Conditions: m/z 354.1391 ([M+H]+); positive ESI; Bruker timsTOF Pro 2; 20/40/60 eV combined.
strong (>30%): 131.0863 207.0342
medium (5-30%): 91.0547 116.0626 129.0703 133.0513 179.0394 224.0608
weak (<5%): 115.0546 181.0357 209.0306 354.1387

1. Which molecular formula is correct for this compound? C18H19N5OS
2. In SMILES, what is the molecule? Cn1ncc2c(SCC(=O)NC3CCCc4ccccc43)ncnc21
